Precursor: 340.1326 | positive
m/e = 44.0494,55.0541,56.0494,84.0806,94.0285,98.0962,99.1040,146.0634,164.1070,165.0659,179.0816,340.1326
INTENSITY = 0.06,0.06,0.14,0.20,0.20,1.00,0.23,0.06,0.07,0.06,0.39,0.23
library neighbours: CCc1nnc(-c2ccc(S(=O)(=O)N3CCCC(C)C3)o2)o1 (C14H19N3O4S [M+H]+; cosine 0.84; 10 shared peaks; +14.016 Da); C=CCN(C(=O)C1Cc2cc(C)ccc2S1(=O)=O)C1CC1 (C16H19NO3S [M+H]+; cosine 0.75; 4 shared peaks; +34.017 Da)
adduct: [M+H]+
candidate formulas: C15H21N3O4S (+0.1 ppm), C10H16F3N7O3 (-4.0 ppm), C18H20F3NS (-4.5 ppm), C12H19F6NO3 (-4.7 ppm); 30 CHNOPSFCl formulas within 5 ppm
formula: C15H21N3O4S
smiles: CC1CCN(S(=O)(=O)c2ccc(-c3nnc(C(C)C)o3)o2)CC1
name: 4-METHYL-1-({5-[5-(PROPAN-2-YL)-1,3,4-OXADIAZOL-2-YL]FURAN-2-YL}SULFONYL)PIPERIDINE
instrument: Orbitrap ID-X
collision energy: NCE 45
